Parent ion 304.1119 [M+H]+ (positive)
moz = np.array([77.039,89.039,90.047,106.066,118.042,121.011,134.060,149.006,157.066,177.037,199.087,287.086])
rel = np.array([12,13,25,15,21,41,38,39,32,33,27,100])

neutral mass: 303.1041
formula: C15H17N3O2S
precursor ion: C15H18N3O2S+
name: 3-({[1-(3-cyclopropyl-1,2,4-oxadiazol-5-yl)ethyl]sulfanyl}methyl)benzamide
smiles: CC(SCc1cccc(C(N)=O)c1)c1nc(C2CC2)no1
instrument: Bruker timsTOF Pro 2
collision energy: stepped 20/40/60 eV
ccs: 166.1
